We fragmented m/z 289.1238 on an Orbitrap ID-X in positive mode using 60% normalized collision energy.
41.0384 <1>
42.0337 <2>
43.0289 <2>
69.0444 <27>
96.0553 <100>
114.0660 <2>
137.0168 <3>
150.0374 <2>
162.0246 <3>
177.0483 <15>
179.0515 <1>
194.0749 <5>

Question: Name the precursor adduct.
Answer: [M+H]+
Question: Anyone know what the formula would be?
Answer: C13H16N6S
Question: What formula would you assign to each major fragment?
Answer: 194.0749 C9H12N3S+, 177.0483 C9H9N2S+, 96.0553 C4H6N3+
Question: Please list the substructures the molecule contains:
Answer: thiophene, pyrimidine
Question: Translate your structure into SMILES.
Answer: Cn1ncc(CNc2nc(C)nc3sc(CC)cc23)n1
